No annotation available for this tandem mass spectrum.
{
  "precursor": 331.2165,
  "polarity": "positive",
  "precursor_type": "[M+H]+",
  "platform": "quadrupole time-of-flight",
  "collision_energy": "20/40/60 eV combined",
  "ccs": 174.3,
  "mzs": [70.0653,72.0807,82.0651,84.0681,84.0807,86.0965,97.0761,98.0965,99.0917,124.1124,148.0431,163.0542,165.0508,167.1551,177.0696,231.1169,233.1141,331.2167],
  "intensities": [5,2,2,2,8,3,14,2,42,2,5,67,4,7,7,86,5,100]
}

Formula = C15H30N4O2S
Smiles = CN1CCN(S(=O)(=O)N2CCC(N3CCCCC3)CC2)CC1
